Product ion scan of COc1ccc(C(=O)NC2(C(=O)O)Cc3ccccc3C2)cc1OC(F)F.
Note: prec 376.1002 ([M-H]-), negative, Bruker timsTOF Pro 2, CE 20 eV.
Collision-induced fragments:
s (over 30%): 332.1116,376.1010. m (5 to 30%): 159.0456,216.0487,282.1139. w (up to 5%): 115.0548,158.0612,330.0952.
CCS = 194.2
